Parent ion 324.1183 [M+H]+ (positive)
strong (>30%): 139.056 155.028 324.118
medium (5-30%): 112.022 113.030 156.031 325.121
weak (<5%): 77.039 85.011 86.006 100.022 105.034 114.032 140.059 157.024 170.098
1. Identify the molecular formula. C15H18FN3O2S
2. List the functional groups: methoxy, urea, benzene ring, thiazole, aryl fluoride
3. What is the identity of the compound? 1-[(3-fluoro-4-methoxyphenyl)methyl]-1-methyl-3-[(4-methyl-1,3-thiazol-5-yl)methyl]urea
4. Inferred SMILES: COc1ccc(CN(C)C(=O)NCc2scnc2C)cc1F
5. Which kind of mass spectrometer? Bruker timsTOF Pro 2
6. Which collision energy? stepped 20/40/60 eV
7. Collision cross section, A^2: 169.4
